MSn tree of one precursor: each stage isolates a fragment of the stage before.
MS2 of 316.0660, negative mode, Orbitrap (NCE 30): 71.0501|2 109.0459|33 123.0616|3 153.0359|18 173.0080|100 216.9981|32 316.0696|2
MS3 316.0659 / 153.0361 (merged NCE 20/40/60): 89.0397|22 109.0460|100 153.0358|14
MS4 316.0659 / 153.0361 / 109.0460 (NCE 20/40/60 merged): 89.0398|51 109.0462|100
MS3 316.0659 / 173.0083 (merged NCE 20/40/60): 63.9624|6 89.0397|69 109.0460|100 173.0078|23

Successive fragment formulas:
C13H15FNO5S-, minus C5H9NO3S gives C8H6FO2-, minus CO2 gives C7H6F-
C13H15FNO5S-, minus C6H9NO3 gives C7H6FO2S-
adduct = [M-H]-
formula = C13H16FNO5S
name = 3-[(3-ethyl-3-hydroxyazetidin-1-yl)sulfonyl]-5-fluoro-4-methylbenzoic acid
smiles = CCC1(O)CN(S(=O)(=O)c2cc(C(=O)O)cc(F)c2C)C1
